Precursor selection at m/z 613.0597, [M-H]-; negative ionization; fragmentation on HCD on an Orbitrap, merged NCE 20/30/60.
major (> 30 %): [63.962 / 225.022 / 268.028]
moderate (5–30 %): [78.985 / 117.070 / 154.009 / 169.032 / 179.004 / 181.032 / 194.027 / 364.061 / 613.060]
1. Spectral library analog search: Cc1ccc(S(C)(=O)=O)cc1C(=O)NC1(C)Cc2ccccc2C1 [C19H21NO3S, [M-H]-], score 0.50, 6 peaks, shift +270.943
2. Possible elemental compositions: C29H24Cl2N2O7S (-1.9 ppm), C29H20F2O11S (-4.0 ppm), C29H11F5N8OS (-4.4 ppm), C16H28ClN4O15PS (-4.6 ppm); 584 CHNOPSFCl formulas within 5 ppm
3. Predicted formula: C29H24Cl2N2O7S
4. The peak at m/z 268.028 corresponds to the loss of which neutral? C18H13Cl2NO2
5. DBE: 18
6. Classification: Carboxylic acids and derivatives / Amino acids, peptides, and analogues
7. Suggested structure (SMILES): CS(=O)(=O)c1cccc(CC(NC(=O)c2c(Cl)cc3c(c2Cl)CCN(C(=O)c2ccc4ccoc4c2)C3)C(=O)O)c1
8. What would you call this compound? Lifitegrast
